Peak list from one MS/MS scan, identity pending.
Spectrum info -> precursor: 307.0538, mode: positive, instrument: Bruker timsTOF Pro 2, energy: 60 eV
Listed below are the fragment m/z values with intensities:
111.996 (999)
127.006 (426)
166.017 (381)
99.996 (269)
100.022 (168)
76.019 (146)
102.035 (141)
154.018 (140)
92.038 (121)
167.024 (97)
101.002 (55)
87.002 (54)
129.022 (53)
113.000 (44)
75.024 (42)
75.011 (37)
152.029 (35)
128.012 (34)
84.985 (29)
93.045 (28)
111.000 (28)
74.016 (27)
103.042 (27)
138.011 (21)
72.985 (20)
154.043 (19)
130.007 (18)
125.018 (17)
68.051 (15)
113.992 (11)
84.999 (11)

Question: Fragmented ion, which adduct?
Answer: [M+H]+
Question: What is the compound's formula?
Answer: C12H11ClN6S
Question: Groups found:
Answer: aniline nitrogen; pyridine; aryl chloride
Question: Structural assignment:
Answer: C(Nc1nc(C2CC2)ns1)c1nnc2ccc(Cl)cn12
